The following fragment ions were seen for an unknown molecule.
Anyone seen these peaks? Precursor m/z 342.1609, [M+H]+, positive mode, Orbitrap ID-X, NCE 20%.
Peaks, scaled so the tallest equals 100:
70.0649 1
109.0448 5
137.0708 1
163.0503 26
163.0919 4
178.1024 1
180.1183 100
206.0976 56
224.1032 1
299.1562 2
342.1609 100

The [M+H]+ assignment implies a neutral mass of 342.1609 - 1.0073 = 341.1536 Da.
The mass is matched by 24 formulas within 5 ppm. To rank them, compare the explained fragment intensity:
C16H21F2N3O3 -4.3 ppm, 100%
C19H20FN3O2 -1.0 ppm, 99%
C14H23N5O3S +4.3 ppm, 95%
C9H18F3N9O2 +0.2 ppm, 86%
C10H22F2N7O2P -1.3 ppm, 86%
Fragments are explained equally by C19H20FN3O2 and C16H21F2N3O3; identified formula C19H20FN3O2 (-1.0 ppm, RDBE 11).
Formulas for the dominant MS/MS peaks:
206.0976 C12H13FNO+, loss of C7H8N2O
180.1183 C11H15FN+, loss of C8H6N2O2
163.0919 C11H12F+, loss of C8H9N3O2
163.0503 C8H7N2O2+, loss of C11H14FN
109.0448 C7H6F+, loss of C12H15N3O2; fluorobenzyl
Observed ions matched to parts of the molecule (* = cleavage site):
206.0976 *C(=O)N1CCCC1Cc1ccc(F)cc1
180.1183 *N1CCCC1Cc1ccc(F)cc1
163.0919 *CCCC(*)Cc1ccc(F)cc1
163.0503 *C(=O)Nc1ccc(C(N)=O)cc1
The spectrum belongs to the C19H20FN3O2 compound NC(=O)c1ccc(NC(=O)N2CCCC2Cc2ccc(F)cc2)cc1.
